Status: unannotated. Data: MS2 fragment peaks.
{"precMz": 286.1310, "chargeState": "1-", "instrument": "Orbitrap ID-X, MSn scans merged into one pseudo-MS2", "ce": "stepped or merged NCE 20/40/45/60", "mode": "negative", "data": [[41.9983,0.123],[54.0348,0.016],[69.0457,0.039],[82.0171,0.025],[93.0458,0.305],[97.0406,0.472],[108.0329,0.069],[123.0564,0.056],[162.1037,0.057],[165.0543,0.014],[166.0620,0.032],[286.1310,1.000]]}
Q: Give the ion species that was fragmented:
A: [M-H]-
Q: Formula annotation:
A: C14H17N5O2
Q: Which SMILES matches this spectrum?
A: Cn1c(C(=O)N2CCN(c3ccncc3)CC2)c[nH]c1=O
